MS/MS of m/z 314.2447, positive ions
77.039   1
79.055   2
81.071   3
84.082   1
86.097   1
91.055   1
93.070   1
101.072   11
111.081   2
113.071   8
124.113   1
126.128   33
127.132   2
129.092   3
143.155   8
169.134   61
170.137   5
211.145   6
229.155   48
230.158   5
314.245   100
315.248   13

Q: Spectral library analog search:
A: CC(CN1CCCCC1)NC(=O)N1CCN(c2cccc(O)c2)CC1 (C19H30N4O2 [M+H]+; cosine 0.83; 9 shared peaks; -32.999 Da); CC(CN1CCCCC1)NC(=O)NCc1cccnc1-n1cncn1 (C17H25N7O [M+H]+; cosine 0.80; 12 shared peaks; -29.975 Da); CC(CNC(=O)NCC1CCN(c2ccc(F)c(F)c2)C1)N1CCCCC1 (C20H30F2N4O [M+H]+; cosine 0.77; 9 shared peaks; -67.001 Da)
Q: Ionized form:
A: [M+H]+
Q: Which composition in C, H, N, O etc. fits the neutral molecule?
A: C16H31N3O3
Q: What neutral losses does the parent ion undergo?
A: C5H11N (piperidine) to 229.155
Q: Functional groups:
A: alcohol, tertiary amine, urea, piperidine
Q: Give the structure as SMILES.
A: CC(CN1CCCCC1)NC(=O)NCC1(CO)CCOCC1
Q: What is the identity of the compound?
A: 1-{[4-(hydroxymethyl)oxan-4-yl]methyl}-3-[1-(piperidin-1-yl)propan-2-yl]urea
Q: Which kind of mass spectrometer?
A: Bruker timsTOF Pro 2
Q: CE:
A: 20/40/60 eV combined
Q: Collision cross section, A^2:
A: 180.6
